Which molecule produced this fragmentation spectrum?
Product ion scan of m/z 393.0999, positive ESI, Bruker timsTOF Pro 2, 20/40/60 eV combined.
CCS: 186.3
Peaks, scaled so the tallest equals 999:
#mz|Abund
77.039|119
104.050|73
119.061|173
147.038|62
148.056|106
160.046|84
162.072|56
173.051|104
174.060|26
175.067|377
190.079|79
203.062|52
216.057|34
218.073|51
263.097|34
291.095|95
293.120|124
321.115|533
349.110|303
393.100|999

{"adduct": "[M+H]+", "formula": "C20H13FN4O4", "groups": "carboxylic acid; lactam; benzene ring; aryl fluoride", "smiles": "c12cc(F)ccc1-c1nc(=O)c(-c3ccccc3)nn1C1(C(=O)O)CCC(=O)N21"}
